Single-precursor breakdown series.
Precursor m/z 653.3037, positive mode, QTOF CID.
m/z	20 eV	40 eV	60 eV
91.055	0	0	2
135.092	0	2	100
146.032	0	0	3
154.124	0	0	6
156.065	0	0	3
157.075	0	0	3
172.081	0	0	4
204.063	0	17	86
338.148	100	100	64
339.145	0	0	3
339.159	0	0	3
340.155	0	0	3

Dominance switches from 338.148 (C17H21N3NaO3+) to 135.092 (C8H11N2+) across the collision energy range.
{"adduct": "[2M+Na]+", "fragments": "338.148 C17H21N3NaO3+; 204.063 C9H11NNaO3+; 135.092 C8H11N2+", "formula": "C17H21N3O3", "smiles": "COc1ccc(OCC(=O)NC2CCCc3c2cnn3C)cc1"}
